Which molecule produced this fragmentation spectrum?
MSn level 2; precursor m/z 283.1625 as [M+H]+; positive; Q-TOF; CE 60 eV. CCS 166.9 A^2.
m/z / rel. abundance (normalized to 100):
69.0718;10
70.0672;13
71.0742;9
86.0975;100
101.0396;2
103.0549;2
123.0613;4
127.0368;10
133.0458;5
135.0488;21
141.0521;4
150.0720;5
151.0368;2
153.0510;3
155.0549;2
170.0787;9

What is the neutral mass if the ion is [M+H]+? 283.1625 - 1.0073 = 282.1552 Da.
Neutral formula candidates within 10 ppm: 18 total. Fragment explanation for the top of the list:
C15H20F2N2O +3.0 ppm, 94%
C15H23FN2S -4.9 ppm, 79%
C18H19FN2 +7.1 ppm, 79%
C11H27N2O2PS +7.6 ppm, 81%
C8H17F3N8 +8.5 ppm, 83%
Record: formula C15H20F2N2O; mass accuracy +3.0 ppm; RDBE 6; chosen by fragment support.
Going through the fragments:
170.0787 C9H10F2N+, loss of C6H11NO
141.0521 C8H7F2+, loss of C7H14N2O
127.0368 C7H5F2+, loss of C8H16N2O
86.0975 C5H12N+, loss of C10H9F2NO
71.0742 C4H9N+, loss of C11H12F2NO
70.0672 C4H8N+, loss of C11H13F2NO
69.0718 C5H9+, loss of C10H12F2N2O
Likely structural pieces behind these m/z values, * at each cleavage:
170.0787 *N1CCc2c(F)ccc(F)c2C1
86.0975 *C(N)C(C)(C)C
69.0718 *C(*)C(C)(C)C
Record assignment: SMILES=CC(C)(C)C(N)C(=O)N1CCc2c(F)ccc(F)c2C1; formula=C15H20F2N2O
